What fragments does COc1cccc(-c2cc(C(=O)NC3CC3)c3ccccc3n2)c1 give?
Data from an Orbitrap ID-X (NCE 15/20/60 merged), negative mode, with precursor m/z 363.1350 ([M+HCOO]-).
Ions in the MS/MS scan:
Major (> 30 %): 44.9977 317.1296
Moderate (5–30 %): 219.0690 234.0924
Minor (≤ 5 %): 252.1028
